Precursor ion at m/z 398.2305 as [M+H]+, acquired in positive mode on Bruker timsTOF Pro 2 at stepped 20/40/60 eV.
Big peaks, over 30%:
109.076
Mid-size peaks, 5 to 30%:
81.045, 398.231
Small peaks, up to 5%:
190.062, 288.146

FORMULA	C20H27N7O2
GROUPS	amide; methoxy; tertiary amine; pyridine; pyrazole
SMILES	CCn1cc(CN2CCCN(C(=O)c3cnc4c(cnn4C)c3OC)CC2)cn1
